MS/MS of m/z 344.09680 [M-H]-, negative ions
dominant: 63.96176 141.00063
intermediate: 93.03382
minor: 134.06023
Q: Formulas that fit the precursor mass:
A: C8H15ClF3N9O (+0.2 ppm), C18H19NO4S (+1.7 ppm), C11H13F6N5O (+4.8 ppm), C12H21F2NO6S (-4.9 ppm); 36 CHNOPSFCl formulas within 5 ppm
Q: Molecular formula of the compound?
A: C18H19NO4S
Q: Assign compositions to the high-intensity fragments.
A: 63.96176 O2S-
Q: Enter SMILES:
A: CC(=O)c1cccc(NC(=O)CCCS(=O)(=O)c2ccccc2)c1
Q: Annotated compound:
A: N-(3-acetylphenyl)-4-(benzenesulfonyl)butanamide
Q: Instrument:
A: Orbitrap ID-X
Q: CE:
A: 60% (normalized)
